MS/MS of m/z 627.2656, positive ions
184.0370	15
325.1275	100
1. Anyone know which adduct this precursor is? [2M+Na]+
2. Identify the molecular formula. C15H18N4O3
3. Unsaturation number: 9
4. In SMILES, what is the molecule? Cc1noc(C(C)(C)NC(=O)c2cc3c([nH]c2=O)CCC3)n1
5. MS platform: Bruker timsTOF Pro 2
6. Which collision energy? 40 eV
7. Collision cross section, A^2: 236.1
